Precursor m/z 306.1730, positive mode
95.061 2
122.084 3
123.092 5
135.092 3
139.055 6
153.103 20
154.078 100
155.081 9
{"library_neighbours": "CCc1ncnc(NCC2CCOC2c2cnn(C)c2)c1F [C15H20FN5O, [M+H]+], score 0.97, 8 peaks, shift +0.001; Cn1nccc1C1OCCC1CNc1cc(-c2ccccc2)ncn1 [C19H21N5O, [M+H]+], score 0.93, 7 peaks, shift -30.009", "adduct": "[M+H]+", "candidate_formulas": "C14H27NO4S (-1.2 ppm), C15H20FN5O (+1.8 ppm), C15H28FNS2 (+3.3 ppm), C15H23N5S (-5.5 ppm); 17 CHNOPSFCl formulas within 10 ppm", "formula": "C15H20FN5O", "smiles": "CCc1ncnc(NCC2CCOC2c2ccnn2C)c1F", "name": "6-ethyl-5-fluoro-N-{[(2R,3S)-2-(1-methyl-1H-pyrazol-5-yl)oxolan-3-yl]methyl}pyrimidin-4-amine", "instrument": "Bruker timsTOF Pro 2", "collision_energy": "40 eV", "ccs": "165.3"}
